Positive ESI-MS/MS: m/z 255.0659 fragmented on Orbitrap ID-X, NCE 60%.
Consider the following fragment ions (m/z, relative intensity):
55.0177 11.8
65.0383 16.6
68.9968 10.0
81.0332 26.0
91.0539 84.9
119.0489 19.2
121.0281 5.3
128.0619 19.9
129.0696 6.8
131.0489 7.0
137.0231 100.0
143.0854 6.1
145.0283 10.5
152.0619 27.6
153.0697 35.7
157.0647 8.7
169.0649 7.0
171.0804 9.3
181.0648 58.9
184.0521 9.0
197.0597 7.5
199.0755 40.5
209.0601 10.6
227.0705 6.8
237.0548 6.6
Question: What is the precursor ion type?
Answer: [M+H]+
Question: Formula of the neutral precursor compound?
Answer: C15H10O4
Question: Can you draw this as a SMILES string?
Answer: O=C1C(=Cc2ccc(O)cc2)Oc2cc(O)ccc21
Question: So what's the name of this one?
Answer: Hispidol
